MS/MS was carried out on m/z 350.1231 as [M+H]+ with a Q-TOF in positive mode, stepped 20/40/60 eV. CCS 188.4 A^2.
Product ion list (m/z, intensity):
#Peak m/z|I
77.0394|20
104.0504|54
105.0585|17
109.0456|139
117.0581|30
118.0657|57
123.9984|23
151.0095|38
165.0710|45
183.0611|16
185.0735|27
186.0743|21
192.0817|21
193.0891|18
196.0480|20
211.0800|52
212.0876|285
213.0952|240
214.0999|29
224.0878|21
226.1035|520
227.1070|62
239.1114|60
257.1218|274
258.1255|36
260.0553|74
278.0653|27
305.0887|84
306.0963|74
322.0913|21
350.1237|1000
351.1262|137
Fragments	306.0963 C16H17FNO2S+, 305.0887 C16H16FNO2S+, 260.0553 C14H11FNOS+, 226.1035 C15H13FN+, 212.0876 C14H11FN+, 165.0710 C10H10FO+, 109.0456 C7H6F+
Formula	C18H20FNO3S
Groups	aniline nitrogen; benzene ring; morpholine; aryl fluoride
Smiles	CCS(=O)(=O)c1ccc(N2CCOC(c3ccccc3F)C2)cc1
Name	4-[4-(ethanesulfonyl)phenyl]-2-(2-fluorophenyl)morpholine
